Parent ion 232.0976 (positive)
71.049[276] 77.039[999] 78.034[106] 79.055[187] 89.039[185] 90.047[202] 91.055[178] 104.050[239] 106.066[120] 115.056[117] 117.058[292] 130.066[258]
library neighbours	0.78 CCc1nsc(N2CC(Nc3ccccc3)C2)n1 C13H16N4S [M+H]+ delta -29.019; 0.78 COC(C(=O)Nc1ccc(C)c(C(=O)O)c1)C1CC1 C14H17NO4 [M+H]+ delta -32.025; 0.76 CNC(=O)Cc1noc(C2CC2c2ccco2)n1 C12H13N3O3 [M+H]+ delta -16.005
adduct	[M+H-CH3OH]+
neutral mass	263.1158
formula	C14H17NO4
diagnostic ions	77.039 = phenyl
smiles	COC(=O)c1ccc(C)c(NC(=O)C2CCCO2)c1
instrument	Bruker timsTOF Pro 2
collision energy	60 eV
ccs	150.3
